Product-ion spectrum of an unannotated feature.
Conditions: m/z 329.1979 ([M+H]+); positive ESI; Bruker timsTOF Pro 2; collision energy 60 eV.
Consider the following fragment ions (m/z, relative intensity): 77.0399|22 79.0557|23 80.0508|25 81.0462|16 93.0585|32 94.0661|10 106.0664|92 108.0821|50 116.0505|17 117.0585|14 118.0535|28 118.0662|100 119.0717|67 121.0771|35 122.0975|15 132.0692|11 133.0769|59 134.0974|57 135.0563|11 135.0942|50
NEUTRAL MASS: 328.1899
FRAGMENTS: 135.0942 C8H11N2+; 134.0974 C9H12N+; 133.0769 C8H9N2+; 121.0771 C7H9N2+; 118.0662 C8H8N+; 108.0821 C7H10N+; 106.0664 C7H8N+; 93.0585 C6H7N+
FORMULA: C18H24N4O2
RDBE: 9
GROUPS: amide, pyridine, pyrazole
SMILES: CCc1cnccc1C(C)NC(=O)c1c[nH]nc1C1CCOCC1
